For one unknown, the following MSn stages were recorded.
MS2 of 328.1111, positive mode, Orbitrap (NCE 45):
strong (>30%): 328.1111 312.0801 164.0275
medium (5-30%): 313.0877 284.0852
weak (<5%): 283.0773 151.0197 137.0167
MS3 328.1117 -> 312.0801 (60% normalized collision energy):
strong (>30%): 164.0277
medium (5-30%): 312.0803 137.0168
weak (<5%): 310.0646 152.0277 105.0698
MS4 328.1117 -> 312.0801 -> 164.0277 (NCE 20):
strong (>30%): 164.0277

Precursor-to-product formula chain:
C17H18N3O2S+ -(CH4)-> C16H14N3O2S+ -(C9H8O2)-> C7H6N3S+
{"adduct": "[M+H]+", "formula": "C17H17N3O2S", "smiles": "COc1cc2c(cc1OC)CN(c1nc3cnccc3s1)CC2"}
